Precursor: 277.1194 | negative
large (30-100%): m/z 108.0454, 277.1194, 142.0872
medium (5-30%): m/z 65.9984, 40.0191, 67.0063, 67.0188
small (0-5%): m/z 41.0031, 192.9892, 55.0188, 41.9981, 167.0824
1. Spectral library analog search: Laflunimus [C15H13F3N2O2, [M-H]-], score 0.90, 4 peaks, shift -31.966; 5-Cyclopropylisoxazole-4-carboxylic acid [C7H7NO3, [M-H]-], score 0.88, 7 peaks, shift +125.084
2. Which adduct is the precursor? [M-H]-
3. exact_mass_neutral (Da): 278.1267
4. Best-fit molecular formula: C14H18N2O4
5. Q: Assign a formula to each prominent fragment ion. 142.0872 C7H12NO2-, 108.0454 C6H6NO-, 65.9984 C3NO-
6. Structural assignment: O=C(O)CC1CCN(C(=O)c2cc(C3CC3)on2)CC1
7. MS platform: Orbitrap ID-X, MSn scans merged into one pseudo-MS2
8. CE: merged NCE 20/30/40/60
